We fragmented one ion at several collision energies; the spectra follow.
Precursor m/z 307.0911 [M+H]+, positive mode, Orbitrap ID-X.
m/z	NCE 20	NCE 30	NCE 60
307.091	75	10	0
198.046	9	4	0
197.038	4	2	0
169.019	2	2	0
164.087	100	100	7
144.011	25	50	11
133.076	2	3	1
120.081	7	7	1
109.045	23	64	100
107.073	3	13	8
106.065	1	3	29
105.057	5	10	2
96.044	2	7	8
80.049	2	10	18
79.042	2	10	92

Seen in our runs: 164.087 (C10H11FN+) tops the low-energy scan, 109.045 (C7H6F+) tops the high-energy scan.
{"formula": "C15H15FN2O2S", "smiles": "O=S(=O)(c1cccnc1)N(Cc1ccc(F)cc1)C1CC1"}
